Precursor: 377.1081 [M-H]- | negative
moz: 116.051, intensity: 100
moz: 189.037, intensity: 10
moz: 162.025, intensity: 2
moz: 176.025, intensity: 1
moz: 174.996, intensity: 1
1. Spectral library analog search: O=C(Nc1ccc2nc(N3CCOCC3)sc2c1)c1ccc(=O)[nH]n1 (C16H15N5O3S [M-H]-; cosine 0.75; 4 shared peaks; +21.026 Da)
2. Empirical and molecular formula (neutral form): C20H18N4O2S
3. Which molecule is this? N-[2-(morpholin-4-yl)-1,3-benzothiazol-6-yl]-1H-indole-2-carboxamide
4. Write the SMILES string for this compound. O=C(Nc1ccc2nc(N3CCOCC3)sc2c1)c1cc2ccccc2[nH]1
5. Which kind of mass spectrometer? Bruker timsTOF Pro 2
6. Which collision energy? 60 eV
7. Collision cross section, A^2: 202.0
